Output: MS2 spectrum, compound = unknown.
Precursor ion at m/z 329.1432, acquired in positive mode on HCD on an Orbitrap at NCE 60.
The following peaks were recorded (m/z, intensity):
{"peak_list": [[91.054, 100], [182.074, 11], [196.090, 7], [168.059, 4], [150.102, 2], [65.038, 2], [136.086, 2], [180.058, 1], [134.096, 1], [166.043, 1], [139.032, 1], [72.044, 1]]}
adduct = [M+H]+
formula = C17H20N4OS
smiles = CSc1nc(C)cc(N2CCN(Cc3ccccc3)C(=O)C2)n1
